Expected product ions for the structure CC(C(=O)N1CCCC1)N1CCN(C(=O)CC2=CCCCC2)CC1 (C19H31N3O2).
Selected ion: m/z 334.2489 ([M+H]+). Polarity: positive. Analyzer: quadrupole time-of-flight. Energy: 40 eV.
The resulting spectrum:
Large, 30-100%: 113.1077 [C6H13N2+],235.1809 [C14H23N2O+]
Medium, 5-30%: 95.0858 [C7H11+],123.0810 [C8H11O+],139.0867 [C7H11N2O+],166.1227 [C10H16NO+],192.1385 [C12H18NO+]
Small, 0-5%: 70.0652 [C4H8N+]
Ion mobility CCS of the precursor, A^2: 188.5
